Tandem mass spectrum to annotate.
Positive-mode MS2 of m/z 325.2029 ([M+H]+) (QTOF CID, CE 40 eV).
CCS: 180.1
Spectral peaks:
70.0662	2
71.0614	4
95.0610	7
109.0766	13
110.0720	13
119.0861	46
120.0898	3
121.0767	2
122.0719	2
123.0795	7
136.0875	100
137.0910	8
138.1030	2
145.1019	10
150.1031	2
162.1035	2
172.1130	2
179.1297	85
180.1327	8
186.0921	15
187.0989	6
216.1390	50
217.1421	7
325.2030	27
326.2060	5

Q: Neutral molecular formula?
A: C19H24N4O
Q: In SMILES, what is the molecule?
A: Cc1ccc(C)c(CC(=O)N2CCN(c3ccnc(C)n3)CC2)c1
Q: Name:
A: 2-(2,5-dimethylphenyl)-1-[4-(2-methylpyrimidin-4-yl)piperazin-1-yl]ethan-1-one
